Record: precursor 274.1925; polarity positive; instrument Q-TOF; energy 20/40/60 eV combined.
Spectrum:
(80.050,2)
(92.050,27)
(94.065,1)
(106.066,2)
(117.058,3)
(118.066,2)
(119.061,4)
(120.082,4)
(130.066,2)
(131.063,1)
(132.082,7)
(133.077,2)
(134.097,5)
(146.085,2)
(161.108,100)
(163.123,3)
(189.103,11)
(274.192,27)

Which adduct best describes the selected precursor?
[M+H]+
Best-fit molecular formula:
C16H23N3O
Elucidated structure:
c1cccnc1CN(CC(=O)N1CCCCC1)C1CC1
